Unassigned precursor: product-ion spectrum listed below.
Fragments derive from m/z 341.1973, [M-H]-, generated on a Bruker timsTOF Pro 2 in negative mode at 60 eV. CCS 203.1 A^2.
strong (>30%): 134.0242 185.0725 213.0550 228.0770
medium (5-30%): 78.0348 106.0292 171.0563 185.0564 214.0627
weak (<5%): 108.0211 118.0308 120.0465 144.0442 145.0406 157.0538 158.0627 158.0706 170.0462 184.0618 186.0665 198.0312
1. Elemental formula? C19H26N4O2
2. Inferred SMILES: Cc1c(C(=O)Nc2ccc(OCCN3CCC(C)C3)cc2)cnn1C
